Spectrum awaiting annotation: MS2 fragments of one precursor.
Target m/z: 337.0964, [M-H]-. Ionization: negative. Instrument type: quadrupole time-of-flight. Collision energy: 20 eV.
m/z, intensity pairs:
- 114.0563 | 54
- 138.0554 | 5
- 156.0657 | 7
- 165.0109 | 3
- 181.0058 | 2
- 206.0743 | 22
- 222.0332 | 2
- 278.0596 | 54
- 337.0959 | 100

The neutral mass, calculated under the [M-H]- assumption, is 337.0964 + 1.0073 = 338.1037 Da.
Formula: C16H19ClN2O4, +1.0 ppm, RDBE 8 (one of 80 candidates at 10 ppm).
Breaking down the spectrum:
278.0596 C14H13ClNO3-, loss of C2H5NO
206.0743 C12H13ClN-, loss of C4H5NO4
156.0657 C7H10NO3-, loss of C9H8ClNO
138.0554 C7H8NO2-, loss of C9H10ClNO2
114.0563 C5H8NO2-, loss of C11H10ClNO2
Suggested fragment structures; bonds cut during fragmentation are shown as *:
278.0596 *C(CC(=O)N1CCCC1C(=O)O)c1ccc(Cl)cc1
156.0657 *CC(=O)N1CCCC1C(=O)O
138.0554 *CC(=O)N1CCCC1C(*)=O
114.0563 *N1CCCC1C(=O)O
Output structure CC(=O)NC(CC(=O)N1CCCC1C(=O)O)c1ccc(Cl)cc1, formula C16H19ClN2O4.
